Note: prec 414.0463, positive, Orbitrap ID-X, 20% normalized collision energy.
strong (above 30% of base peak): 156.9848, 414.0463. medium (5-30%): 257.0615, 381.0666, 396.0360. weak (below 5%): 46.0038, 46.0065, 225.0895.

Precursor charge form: [M+H]+
What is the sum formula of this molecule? C20H13ClFN3O2S
What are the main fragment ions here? 396.0360 C20H12ClFN3OS+; 381.0666 C20H13ClFN3O2+; 156.9848 C7H3ClFO+
Can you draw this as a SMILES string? CN1C(=O)c2cccnc2Sc2cc(NC(=O)c3c(F)cccc3Cl)ccc21
